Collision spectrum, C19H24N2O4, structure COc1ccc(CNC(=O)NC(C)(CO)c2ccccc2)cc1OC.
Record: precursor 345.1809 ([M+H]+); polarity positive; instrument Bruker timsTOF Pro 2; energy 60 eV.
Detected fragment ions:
151.0761 999 C9H11O2+
135.0445 200 C8H7O2+
117.0701 136 C9H9+
115.0547 154 C9H7+
107.0495 614 C7H7O+
91.0543 225 C7H7+
90.0466 110 C7H6+
